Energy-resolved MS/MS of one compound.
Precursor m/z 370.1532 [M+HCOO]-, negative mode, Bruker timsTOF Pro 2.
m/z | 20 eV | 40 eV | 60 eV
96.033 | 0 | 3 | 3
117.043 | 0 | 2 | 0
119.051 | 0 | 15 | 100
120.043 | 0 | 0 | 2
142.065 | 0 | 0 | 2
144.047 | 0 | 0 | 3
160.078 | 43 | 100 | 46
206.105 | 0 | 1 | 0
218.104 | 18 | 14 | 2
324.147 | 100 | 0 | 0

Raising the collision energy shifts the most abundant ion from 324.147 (C17H18N5O2-) to 119.051 (C8H7O-).
Question: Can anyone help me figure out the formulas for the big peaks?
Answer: 324.147 C17H18N5O2-; 160.078 C10H10NO-; 119.051 C8H7O-
Question: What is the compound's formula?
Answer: C17H19N5O2
Question: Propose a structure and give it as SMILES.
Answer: CC(NC(=O)NCc1nnc2n1CCC2)c1cc2ccccc2o1
